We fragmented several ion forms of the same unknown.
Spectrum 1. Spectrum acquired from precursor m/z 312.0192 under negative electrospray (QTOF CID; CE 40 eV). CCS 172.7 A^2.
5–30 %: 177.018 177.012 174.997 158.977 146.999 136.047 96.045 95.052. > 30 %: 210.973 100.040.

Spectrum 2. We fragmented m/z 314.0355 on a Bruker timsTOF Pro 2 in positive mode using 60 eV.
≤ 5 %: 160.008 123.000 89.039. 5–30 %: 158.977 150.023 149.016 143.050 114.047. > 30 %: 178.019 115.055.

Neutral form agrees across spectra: 313.0265 from 312.0192 as [M-H]-; 313.0282 from 314.0355 as [M+H]+.
Elemental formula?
C14H13Cl2NO3
Annotate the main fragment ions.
from the [M+H]+ precursor, 158.977 C7H5Cl2+; 150.023 C9H7Cl+; 149.016 C9H6Cl+; 115.055 C9H7+; 114.047 C9H6+
Structure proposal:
O=C(NC1(C(=O)O)CC1)C1CC1c1ccc(Cl)cc1Cl
